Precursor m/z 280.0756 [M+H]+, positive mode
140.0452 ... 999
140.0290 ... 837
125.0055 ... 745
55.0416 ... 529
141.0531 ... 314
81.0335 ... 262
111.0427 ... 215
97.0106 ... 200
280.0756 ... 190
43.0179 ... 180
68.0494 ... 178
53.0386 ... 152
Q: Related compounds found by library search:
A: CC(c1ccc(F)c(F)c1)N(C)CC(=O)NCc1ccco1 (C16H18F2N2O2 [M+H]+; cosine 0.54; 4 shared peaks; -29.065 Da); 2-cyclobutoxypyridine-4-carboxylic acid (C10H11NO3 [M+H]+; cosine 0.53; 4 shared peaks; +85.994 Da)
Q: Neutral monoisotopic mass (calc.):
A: 279.0678
Q: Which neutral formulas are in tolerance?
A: C7H16F2NO6P (0.0 ppm), C12H13N3O3S (+2.0 ppm), C11H15ClFNO4 (+3.4 ppm), C15H9F4N (+4.3 ppm); 22 CHNOPSFCl formulas within 5 ppm
Q: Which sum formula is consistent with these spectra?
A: C12H13N3O3S
Q: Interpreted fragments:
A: 140.0452 C5H6N3O2+; 140.0290 C7H8OS+; 125.0055 C6H5OS+
Q: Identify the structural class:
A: Imidazoles
Q: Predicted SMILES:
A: n1(C)c([N+](=O)[O-])cnc1COc1ccc(SC)cc1
Q: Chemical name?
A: Fexinidazole
Q: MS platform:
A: Orbitrap ID-X, MSn scans merged into one pseudo-MS2
Q: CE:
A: NCE 20/30/40/60 merged
